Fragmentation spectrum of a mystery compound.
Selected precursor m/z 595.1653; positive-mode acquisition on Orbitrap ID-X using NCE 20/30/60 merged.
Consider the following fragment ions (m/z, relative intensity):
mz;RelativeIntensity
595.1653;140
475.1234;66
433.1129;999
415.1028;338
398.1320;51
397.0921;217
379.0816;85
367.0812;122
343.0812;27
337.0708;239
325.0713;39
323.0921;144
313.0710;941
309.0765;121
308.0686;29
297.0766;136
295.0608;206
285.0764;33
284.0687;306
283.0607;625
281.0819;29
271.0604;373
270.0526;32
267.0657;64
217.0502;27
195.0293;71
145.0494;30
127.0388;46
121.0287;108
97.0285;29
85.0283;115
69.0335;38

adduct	[M+H]+
neutral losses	C6H10O5 (an anhydrohexose) to 433.1129, C6H12O6 (a hexose) to 415.1028
formula	C27H30O15
class	Phenylpropanoids and polyketides > Flavonoids > Flavonoid glycosides
smiles	O=c1cc(-c2ccc(O)cc2)oc2c(C3OC(CO)C(O)C(O)C3O)c(O)c(C3OC(CO)C(O)C(O)C3O)c(O)c12
name	Vicenin 2
